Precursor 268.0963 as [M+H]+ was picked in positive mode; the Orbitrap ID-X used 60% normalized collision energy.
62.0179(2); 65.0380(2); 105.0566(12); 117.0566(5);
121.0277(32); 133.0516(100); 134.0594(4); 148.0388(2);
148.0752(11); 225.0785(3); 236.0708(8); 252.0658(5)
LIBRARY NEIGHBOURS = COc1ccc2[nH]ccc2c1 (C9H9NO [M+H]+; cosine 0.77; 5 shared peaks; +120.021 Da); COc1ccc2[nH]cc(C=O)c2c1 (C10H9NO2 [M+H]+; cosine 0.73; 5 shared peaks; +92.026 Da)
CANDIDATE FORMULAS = C8H14F5NO3 (-1.4 ppm), C16H13NO3 (-1.9 ppm), C9H19ClN3O2P (-4.9 ppm); 13 CHNOPSFCl formulas within 5 ppm
FORMULA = C16H13NO3
CLASS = O-methylated flavonoids
NP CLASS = Shikimates and Phenylpropanoids; Flavonoids
NAME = 2-(2-amino-3-methoxyphenyl)-4H-1-benzopyran-4-one
SMILES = COc1cccc(-c2cc(=O)c3ccccc3o2)c1N
REPORTED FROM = Pestalotiopsis neglecta
